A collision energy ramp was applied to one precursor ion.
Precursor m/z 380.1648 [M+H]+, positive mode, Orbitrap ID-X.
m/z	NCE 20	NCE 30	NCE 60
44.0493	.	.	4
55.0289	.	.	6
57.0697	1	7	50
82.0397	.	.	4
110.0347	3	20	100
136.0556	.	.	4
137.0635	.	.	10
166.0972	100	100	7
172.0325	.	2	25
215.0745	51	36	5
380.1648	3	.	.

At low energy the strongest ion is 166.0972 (C8H12N3O+), but at high energy 110.0347 (C4H4N3O+) outgrows it.
Q: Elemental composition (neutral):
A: C18H23ClFN5O
Q: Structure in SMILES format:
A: CC(C)Cn1cc(NC(=O)N2CCN(c3ccc(F)cc3Cl)CC2)cn1
